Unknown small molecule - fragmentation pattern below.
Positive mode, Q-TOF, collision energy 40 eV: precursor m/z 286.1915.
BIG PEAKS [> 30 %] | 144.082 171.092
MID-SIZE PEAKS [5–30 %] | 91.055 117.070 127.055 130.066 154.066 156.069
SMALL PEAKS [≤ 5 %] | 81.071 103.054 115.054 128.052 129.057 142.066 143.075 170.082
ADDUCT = [M+H]+
FORMULA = C17H23N3O
SMILES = N(Cc1cn[nH]c1-c1cccc(C)c1)C1CCC(O)CC1
